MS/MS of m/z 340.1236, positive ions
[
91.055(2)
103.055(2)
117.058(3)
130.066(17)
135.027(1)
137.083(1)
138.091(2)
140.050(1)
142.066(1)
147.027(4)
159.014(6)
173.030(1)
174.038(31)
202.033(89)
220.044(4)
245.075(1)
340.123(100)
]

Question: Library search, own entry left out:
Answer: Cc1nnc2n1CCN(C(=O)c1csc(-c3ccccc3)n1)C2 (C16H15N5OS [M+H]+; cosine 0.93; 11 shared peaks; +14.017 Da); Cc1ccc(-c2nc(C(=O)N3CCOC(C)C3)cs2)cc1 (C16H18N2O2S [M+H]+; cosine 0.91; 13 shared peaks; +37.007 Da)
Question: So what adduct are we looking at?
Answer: [M+H]+
Question: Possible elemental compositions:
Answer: C13H20ClF2N3O3 (+0.6 ppm), C14H24ClFNO3P (-0.9 ppm), C11H16F3N5O4 (+2.6 ppm), C17H17N5OS (+2.8 ppm); 65 CHNOPSFCl formulas within 10 ppm
Question: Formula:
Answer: C17H17N5OS
Question: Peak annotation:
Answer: 202.033 C11H8NOS+, 174.038 C10H8NS+, 159.014 C9H5NS+
Question: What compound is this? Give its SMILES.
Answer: c1(-c2ccc(C)cc2)nc(C(=O)N2CCn3c(C)nnc3C2)cs1
Question: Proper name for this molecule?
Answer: 4-{3-methyl-5H,6H,7H,8H-[1,2,4]triazolo[4,3-a]pyrazine-7-carbonyl}-2-(4-methylphenyl)-1,3-thiazole
Question: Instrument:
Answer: Bruker timsTOF Pro 2
Question: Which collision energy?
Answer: 20/40/60 eV combined
Question: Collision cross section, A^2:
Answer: 186.4
